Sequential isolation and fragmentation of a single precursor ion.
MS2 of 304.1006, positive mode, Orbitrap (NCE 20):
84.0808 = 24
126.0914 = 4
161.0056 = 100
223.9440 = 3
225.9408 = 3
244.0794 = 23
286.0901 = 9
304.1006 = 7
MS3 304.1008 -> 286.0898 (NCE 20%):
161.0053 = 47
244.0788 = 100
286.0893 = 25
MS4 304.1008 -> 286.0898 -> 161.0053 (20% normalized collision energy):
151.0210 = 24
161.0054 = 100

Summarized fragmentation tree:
C16H18NO3S+ -(H2O)-> C16H16NO2S+ -(C7H11NO)-> C9H5OS+
Question: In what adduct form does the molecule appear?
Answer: [M+H]+
Question: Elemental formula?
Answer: C16H17NO3S
Question: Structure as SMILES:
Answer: O=C(O)CC1CCCCN1C(=O)c1cccc2ccsc12
